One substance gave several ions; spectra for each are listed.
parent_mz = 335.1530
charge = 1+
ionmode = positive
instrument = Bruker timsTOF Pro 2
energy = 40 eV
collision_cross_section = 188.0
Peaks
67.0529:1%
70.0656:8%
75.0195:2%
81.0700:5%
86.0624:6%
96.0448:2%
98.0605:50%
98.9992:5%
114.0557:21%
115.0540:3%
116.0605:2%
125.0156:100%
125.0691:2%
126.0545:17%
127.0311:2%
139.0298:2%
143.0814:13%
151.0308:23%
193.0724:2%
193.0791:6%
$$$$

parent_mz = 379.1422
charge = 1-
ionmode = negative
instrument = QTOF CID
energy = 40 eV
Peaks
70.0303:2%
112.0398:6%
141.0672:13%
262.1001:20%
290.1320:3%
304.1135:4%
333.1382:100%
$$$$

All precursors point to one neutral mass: 334.1457 from 335.1530 as [M+H]+, 334.1440 from 379.1422 as [M+HCOO]-.
Which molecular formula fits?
C18H23ClN2O2
Interpreted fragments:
from the [M+H]+ precursor, 151.0308 C9H8Cl+; 126.0545 C6H8NO2+; 125.0156 C7H6Cl+; 114.0557 C5H8NO2+; 98.0605 C5H8NO+
So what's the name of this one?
N-[3-(3-chlorophenyl)cyclohexyl]-6-oxopiperidine-3-carboxamide
Identify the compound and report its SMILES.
O=C(NC1CCCC(c2cccc(Cl)c2)C1)C1CCC(=O)NC1
